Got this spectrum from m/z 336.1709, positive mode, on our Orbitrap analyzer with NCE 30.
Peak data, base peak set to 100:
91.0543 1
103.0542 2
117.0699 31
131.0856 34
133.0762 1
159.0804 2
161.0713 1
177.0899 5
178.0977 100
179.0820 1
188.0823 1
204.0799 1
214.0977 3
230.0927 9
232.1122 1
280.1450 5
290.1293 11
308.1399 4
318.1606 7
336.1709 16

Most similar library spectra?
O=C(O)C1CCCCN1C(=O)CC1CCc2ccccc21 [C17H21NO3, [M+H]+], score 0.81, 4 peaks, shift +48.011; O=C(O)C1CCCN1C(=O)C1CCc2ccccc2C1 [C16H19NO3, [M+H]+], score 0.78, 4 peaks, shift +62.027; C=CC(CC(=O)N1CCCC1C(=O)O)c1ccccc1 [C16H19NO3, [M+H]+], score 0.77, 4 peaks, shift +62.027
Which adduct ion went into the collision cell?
[M+H]+
Candidate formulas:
C11H23FN7O2P (+0.4 ppm), C20H21N3O2 (+0.7 ppm), C15H24F3N3S (-2.0 ppm); 20 CHNOPSFCl formulas within 5 ppm
Which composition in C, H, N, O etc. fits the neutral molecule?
C20H21N3O2
MS2 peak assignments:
178.0977 C9H12N3O+; 131.0856 C10H11+; 117.0699 C9H9+
RDB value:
12
Connectivity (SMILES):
c1(N2CCNC2=O)cccc(NC(=O)C2(c3ccccc3)CCC2)c1
